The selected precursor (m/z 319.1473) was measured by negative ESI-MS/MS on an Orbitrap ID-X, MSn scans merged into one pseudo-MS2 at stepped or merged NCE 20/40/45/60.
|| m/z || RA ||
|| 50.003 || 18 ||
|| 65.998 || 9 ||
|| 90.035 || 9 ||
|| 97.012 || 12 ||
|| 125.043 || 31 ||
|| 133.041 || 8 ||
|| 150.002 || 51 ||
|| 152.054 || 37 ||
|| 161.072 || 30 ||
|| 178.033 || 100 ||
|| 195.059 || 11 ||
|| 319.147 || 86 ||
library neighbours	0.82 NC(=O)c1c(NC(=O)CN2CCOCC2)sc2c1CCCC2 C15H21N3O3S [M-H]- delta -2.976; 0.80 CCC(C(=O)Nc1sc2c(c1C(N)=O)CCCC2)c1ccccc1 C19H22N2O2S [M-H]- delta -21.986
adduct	[M-H]-
neutral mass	320.1558
candidate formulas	C14H22F2N2O4 (-0.6 ppm), C17H24N2O2S (-4.0 ppm), C14H25ClF4O (+4.9 ppm); 18 CHNOPSFCl formulas within 5 ppm
formula	C17H24N2O2S
fragments	195.059 C9H11N2OS-, 178.033 C9H8NOS-, 152.054 C8H10NS-, 150.002 C7H4NOS-, 50.003 C3N-
groups	amide; thiophene
smiles	C1CCCC1CCC(=O)Nc1sc2c(c1C(N)=O)CCCC2
name	2-[(3-cyclopentylpropanoyl)amino]-4,5,6,7-tetrahydro-1-benzothiophene-3-carboxamide
